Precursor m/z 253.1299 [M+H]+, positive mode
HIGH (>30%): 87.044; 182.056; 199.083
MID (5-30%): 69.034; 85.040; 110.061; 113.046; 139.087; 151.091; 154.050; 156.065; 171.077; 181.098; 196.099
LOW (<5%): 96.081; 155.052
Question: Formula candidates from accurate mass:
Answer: C11H16N4O3 (+1.5 ppm), C9H18F2N4S (+2.4 ppm), C8H17FN4O4 (-3.0 ppm), C11H24O2S2 (+3.4 ppm); 11 CHNOPSFCl formulas within 10 ppm
Question: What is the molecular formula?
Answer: C11H16N4O3
Question: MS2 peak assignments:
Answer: 199.083 C7H11N4O3+; 182.056 C7H8N3O3+; 113.046 C3H5N4O+; 87.044 C4H7O2+; 69.034 C4H5O+
Question: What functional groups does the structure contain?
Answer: amide; alcohol
Question: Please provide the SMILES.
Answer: C1(O)COCC1n1cc(C(=O)NCC=CC)nn1
Question: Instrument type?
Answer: Bruker timsTOF Pro 2
Question: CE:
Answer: 20 eV
Question: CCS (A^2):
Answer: 233.0
